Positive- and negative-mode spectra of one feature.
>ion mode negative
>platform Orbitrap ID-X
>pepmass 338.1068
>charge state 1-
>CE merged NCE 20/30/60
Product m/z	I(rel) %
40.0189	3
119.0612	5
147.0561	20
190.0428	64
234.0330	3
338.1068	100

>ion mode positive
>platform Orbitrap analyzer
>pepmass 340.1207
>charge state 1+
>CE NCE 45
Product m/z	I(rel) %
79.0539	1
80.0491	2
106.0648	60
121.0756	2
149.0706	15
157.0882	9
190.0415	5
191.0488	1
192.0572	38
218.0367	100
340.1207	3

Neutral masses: 339.1141 from 338.1068 as [M-H]-, 339.1134 from 340.1207 as [M+H]+.
{"formula": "C19H18ClN3O", "fragments": "from the [M+H]+ precursor, 218.0367 C12H9ClNO+, 192.0572 C11H11ClN+, 157.0882 C11H11N+, 149.0706 C8H9N2O+, 106.0648 C7H8N+", "name": "4-(4-CHLOROPHENYL)-1-METHYL-N-[1-(PYRIDIN-3-YL)ETHYL]-1H-PYRROLE-2-CARBOXAMIDE", "smiles": "CC(NC(=O)c1cc(-c2ccc(Cl)cc2)cn1C)c1cccnc1"}
